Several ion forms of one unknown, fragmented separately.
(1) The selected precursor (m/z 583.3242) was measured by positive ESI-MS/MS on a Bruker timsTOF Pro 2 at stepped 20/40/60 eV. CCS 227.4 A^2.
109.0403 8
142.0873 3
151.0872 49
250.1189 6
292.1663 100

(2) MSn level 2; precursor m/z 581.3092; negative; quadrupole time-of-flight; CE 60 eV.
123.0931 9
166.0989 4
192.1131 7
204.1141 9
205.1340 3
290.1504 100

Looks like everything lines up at 291.1585 from 583.3242 as [2M+H]+; 291.1582 from 581.3092 as [2M-H]- neutral.
{"formula": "C15H21N3O3", "fragments": "from the [2M+H]+ precursor, 292.1663 C15H22N3O3+; 250.1189 C12H16N3O3+; 151.0872 C8H11N2O+; 142.0873 C7H12NO2+; 109.0403 C5H5N2O+", "smiles": "Cc1nn(C(C)C)cc1C(=O)N1C2CCC1C(C(=O)O)C2", "name": "7-[3-methyl-1-(propan-2-yl)-1H-pyrazole-4-carbonyl]-7-azabicyclo[2.2.1]heptane-2-carboxylic acid"}
